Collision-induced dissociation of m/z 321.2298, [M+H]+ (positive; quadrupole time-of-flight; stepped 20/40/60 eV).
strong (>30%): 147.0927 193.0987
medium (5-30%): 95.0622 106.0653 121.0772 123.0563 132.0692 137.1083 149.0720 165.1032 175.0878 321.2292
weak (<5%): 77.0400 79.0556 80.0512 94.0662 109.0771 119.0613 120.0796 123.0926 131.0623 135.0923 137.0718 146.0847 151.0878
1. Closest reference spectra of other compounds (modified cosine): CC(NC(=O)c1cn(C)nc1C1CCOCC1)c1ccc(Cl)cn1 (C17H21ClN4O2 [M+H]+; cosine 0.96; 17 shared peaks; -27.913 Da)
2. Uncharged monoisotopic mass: 320.2212
3. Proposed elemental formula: C17H28N4O2
4. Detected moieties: amide, tertiary amine, piperazine, pyrazole
5. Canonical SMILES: CCN1CCN(C(=O)c2cn(C)nc2C2CCOCC2)C(C)C1
